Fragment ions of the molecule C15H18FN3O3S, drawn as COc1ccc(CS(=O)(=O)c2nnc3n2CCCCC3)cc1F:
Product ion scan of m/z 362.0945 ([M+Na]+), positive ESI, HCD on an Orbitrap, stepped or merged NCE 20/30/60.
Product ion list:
mz <- c(77.0383, 95.0488, 105.0332, 109.0447, 139.0551, 159.0762, 298.1328, 362.0948)
intensity <- c(4, 4, 10, 2, 100, 5, 53, 10)
